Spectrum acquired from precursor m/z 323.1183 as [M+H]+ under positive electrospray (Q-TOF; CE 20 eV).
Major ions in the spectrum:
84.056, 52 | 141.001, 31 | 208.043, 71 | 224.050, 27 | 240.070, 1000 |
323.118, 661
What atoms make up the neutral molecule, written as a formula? C14H18N4O3S. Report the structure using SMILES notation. COC1CC(c2nncn2C)N(S(=O)(=O)c2ccccc2)C1. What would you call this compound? 3-[(2S,4R)-1-(benzenesulfonyl)-4-methoxypyrrolidin-2-yl]-4-methyl-4H-1,2,4-triazole.
